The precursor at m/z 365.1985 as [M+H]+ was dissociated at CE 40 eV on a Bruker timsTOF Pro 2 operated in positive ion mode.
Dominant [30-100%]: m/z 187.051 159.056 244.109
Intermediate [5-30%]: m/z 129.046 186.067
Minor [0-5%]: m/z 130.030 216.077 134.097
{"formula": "C21H24N4O2", "smiles": "CCN(CCCNC(=O)Cn1cnc2ccccc2c1=O)c1ccccc1", "name": "N-{3-[ethyl(phenyl)amino]propyl}-2-(4-oxo-3,4-dihydroquinazolin-3-yl)acetamide"}
